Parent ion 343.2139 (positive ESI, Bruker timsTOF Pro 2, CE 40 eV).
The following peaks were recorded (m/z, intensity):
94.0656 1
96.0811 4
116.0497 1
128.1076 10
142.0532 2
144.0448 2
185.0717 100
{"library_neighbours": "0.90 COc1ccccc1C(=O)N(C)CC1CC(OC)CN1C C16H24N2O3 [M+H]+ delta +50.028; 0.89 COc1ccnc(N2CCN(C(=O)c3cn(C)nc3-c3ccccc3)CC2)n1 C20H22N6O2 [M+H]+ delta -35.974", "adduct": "[M+H]+", "formula": "C19H26N4O2", "fragments": "185.0717 C11H9N2O+; 128.1076 C7H14NO+; 96.0811 C6H10N+", "groups": "amide, methoxy, tertiary amine, benzene ring, pyrrolidine, pyrazole", "smiles": "COC1CC(CN(C)C(=O)c2cn(C)nc2-c2ccccc2)N(C)C1"}
